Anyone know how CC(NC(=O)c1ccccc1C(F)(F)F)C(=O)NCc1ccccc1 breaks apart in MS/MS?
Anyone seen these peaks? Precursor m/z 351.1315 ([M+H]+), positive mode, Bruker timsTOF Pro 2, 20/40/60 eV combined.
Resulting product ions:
{91.0554, 303} {108.0817, 101} {145.0269, 341}[C7H4F3+] {173.0222, 1000}[C8H4F3O+] {216.0642, 288}[C10H9F3NO+] {244.0585, 80}[C11H9F3NO2+]
